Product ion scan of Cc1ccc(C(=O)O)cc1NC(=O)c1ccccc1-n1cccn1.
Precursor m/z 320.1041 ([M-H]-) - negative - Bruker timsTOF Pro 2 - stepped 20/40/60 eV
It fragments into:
106.0667;8 (C7H8N-)
116.0503;64 (C8H6N-)
132.0454;14 (C8H6NO-)
150.0562;27 (C8H8NO2-)
159.0560;2
176.0355;31 (C9H6NO3-)
320.1043;100 (C18H14N3O3-)
Ion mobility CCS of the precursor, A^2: 175.4
